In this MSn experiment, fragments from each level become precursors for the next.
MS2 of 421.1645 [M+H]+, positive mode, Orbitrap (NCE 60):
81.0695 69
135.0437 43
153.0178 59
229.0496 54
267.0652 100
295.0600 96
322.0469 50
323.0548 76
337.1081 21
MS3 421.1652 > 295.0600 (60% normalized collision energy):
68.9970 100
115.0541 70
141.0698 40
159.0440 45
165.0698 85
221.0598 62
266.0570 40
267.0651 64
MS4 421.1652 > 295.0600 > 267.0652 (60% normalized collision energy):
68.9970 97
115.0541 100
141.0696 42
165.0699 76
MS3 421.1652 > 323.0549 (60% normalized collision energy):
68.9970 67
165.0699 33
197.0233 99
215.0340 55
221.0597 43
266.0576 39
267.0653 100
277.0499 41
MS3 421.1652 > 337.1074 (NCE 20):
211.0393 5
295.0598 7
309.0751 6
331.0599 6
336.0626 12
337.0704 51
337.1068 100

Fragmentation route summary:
C25H25O6+ -(C8H14O)-> C17H11O5+ -(CO)-> C16H11O4+
C25H25O6+ -(C7H14)-> C18H11O6+
C25H25O6+ -(C5H8O)-> C20H17O5+
1. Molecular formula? C25H24O6
2. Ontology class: Flavonoids
3. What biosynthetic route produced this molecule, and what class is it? Shikimates and Phenylpropanoids; Flavonoids
4. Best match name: Kuwanon A
5. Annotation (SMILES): CC(C)=CCc1c(-c2ccc(O)c3c2OC(C)(C)C=C3)oc2cc(O)cc(O)c2c1=O
